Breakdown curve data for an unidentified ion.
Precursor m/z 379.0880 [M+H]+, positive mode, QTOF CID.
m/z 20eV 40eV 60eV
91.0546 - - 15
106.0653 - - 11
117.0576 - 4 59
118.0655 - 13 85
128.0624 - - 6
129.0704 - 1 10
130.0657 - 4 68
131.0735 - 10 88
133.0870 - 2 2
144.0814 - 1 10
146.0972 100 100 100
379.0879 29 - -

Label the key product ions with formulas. 146.0972 C10H12N+; 131.0735 C9H9N+; 130.0657 C9H8N+; 118.0655 C8H8N+; 117.0576 C8H7N+; 106.0653 C7H8N+; 91.0546 C7H7+. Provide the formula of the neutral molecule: C18H19ClN2O3S. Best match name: N-(2-chloro-5-methanesulfonylphenyl)-2-(2-methyl-2,3-dihydro-1H-indol-1-yl)acetamide. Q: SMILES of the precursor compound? CC1Cc2ccccc2N1CC(=O)Nc1cc(S(C)(=O)=O)ccc1Cl.
